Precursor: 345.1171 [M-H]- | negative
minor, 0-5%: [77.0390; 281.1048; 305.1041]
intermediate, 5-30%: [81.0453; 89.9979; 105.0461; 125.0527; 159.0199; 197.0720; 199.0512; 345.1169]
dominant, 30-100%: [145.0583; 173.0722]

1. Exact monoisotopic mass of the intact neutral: 346.1241
2. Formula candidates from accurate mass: C17H16F2N4O2 (+0.7 ppm), C10H16F2N10S (-1.3 ppm), C20H15FN4O (+4.0 ppm); 82 CHNOPSFCl formulas within 10 ppm
3. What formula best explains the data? C17H16F2N4O2
4. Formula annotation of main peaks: 199.0512 C11H7N2O2-; 173.0722 C10H9N2O-; 159.0199 C8H3N2O2-; 145.0583 C6H7F2N2-; 105.0461 C6H5N2-; 89.9979 C5NO-; 81.0453 C4H5N2-
5. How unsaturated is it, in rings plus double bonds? 11
6. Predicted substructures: amide; benzene ring; pyrazole
7. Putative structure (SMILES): Cc1nn(CC(F)F)cc1C(=O)Nc1ccc2nc(C3CC3)oc2c1
8. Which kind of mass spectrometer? Bruker timsTOF Pro 2
9. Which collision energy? 40 eV
10. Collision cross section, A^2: 189.7
